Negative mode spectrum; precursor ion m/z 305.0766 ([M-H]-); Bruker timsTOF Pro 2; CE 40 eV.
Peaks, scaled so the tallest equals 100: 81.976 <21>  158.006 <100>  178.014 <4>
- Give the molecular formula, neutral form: C15H15FN2O2S
- Identify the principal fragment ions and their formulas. 178.014 C9H5FNS-, 158.006 C9H4NS-, 81.976 C3NS-
- Putative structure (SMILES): C1CC(C(=O)NCc2nc(-c3ccccc3F)cs2)CO1
